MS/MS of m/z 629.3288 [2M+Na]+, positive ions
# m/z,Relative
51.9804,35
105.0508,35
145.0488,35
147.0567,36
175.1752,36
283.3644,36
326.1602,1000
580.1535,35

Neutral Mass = 303.1695
Formula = C15H21N5O2
Fragments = 145.0488 C5H6N4Na+
Groups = methoxy, tertiary amine, benzene ring, morpholine
Smiles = COc1cccc(C2CN(C(C)c3nnnn3C)CCO2)c1
Name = 2-(3-methoxyphenyl)-4-[1-(1-methyl-1H-1,2,3,4-tetrazol-5-yl)ethyl]morpholine
Instrument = Bruker timsTOF Pro 2
Collision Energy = 20/40/60 eV combined
Ccs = 227.9
